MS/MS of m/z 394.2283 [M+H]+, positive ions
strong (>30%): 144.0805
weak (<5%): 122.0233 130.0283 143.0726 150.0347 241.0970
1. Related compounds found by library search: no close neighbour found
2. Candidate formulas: C24H28FN3O (-1.6 ppm), C17H25F2N9 (+2.4 ppm), C13H30F3N5O5 (+2.8 ppm); 22 CHNOPSFCl formulas within 5 ppm
3. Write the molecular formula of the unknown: C24H28FN3O
4. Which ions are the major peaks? 144.0805 C10H10N+
5. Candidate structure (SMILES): CC(NC(=O)C1CCN(Cc2cn(C)c3ccccc23)CC1)c1ccc(F)cc1
6. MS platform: Orbitrap ID-X
7. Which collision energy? NCE 60%
